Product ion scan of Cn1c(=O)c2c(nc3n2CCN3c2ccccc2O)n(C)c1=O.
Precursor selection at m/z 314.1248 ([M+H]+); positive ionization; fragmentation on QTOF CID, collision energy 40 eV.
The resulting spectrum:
[229.109]=100
[135.056]=69
[242.080]=67
[257.104]=59
[161.072]=46
[188.082]=30
[134.048]=24
[314.124]=17 [C15H16N5O3+]
[120.045]=14 [C7H6NO+]
[221.091]=9
[259.083]=8
[136.075]=7 [C8H10NO+]
[220.083]=7 [C9H10N5O2+]
[201.082]=7
[174.067]=6
[196.051]=5
[200.082]=5
[121.065]=5 [C8H9O+]
[173.071]=4
[161.036]=4
Collision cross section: 170.9
